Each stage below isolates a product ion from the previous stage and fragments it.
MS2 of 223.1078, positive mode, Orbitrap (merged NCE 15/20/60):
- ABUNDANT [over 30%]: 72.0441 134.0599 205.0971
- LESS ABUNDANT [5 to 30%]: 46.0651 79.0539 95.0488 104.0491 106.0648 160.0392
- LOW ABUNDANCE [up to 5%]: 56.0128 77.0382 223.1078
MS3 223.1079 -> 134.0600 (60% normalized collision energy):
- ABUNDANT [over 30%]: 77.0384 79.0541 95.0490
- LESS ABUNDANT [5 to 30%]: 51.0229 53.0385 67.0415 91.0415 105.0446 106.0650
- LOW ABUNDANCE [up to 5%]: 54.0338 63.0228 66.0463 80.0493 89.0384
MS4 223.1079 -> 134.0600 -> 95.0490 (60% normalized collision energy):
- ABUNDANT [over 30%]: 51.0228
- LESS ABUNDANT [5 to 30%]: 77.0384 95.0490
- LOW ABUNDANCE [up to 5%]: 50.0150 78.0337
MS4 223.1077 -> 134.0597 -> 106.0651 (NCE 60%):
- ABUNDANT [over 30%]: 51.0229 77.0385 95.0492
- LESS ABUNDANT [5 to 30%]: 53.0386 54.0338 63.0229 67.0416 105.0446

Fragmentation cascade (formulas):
C11H15N2O3+ -(C3H7NO2)-> C8H8NO+ -(C2HN)-> C6H7O+
C11H15N2O3+ -(C3H7NO2)-> C8H8NO+ -(CO)-> C7H8N+
Precursor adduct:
[M+H]+
Determine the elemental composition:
C11H14N2O3
Top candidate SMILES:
Cc1ccc(NC(=O)N(C)C)c(C(=O)O)c1
